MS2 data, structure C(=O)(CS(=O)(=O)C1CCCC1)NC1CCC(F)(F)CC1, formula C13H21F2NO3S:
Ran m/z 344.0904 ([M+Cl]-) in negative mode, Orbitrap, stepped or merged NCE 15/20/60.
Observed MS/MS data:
63.9620 <9>
78.9854 <35>
147.0481 <9>
308.1134 <33>
344.0898 <100>
